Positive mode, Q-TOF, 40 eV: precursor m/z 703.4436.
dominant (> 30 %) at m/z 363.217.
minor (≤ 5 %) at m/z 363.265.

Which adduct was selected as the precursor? [2M+Na]+
Elemental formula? C20H28N4O
